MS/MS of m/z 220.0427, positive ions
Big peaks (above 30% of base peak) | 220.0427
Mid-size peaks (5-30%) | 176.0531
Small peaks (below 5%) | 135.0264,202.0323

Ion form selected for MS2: [M+H]+. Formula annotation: C11H9NO2S. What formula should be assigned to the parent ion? C11H10NO2S+. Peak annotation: 176.0531 C10H10NS+. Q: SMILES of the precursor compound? Cc1nc(-c2ccc(C(=O)O)cc2)cs1. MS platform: Orbitrap ID-X. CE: NCE 20%.
